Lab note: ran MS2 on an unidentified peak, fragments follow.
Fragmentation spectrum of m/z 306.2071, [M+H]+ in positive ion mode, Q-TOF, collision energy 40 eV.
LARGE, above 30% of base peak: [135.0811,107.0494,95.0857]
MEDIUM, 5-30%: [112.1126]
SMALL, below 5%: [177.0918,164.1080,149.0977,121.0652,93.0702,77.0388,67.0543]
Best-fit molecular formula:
C18H27NO3
Structure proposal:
c1cc(OCC)ccc1CCC(=O)NCC1CCCC(O)C1
